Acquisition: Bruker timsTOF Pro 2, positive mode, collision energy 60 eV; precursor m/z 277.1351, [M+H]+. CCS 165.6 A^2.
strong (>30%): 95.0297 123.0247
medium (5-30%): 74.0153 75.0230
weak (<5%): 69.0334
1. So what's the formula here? C15H17FN2O2
2. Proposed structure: O=C(c1ccc(F)cc1)N1CCN(C(=O)C2CC2)CC1
3. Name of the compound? 1-cyclopropanecarbonyl-4-(4-fluorobenzoyl)piperazine
